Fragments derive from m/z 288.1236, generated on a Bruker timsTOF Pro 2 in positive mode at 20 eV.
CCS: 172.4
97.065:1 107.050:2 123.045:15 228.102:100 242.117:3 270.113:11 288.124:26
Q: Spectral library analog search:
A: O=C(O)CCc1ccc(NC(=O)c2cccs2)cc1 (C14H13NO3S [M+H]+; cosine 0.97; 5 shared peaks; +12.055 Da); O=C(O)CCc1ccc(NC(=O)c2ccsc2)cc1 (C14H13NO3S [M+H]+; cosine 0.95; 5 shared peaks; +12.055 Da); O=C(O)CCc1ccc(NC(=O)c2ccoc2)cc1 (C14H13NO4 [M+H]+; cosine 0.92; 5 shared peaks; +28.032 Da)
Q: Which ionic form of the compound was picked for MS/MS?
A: [M+H]+
Q: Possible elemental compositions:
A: C9H17N7O2S (-0.4 ppm), C16H17NO4 (+2.0 ppm), C16H18ClN3 (-9.1 ppm); 30 CHNOPSFCl formulas within 10 ppm
Q: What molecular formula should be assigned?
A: C16H17NO4
Q: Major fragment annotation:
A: 270.113 C16H16NO3+, 228.102 C14H14NO2+, 123.045 C7H7O2+
Q: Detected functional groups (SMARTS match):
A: carboxylic acid, amide, benzene ring, furan
Q: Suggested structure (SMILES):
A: CCc1ccc(C(=O)Nc2ccc(CCC(=O)O)cc2)o1
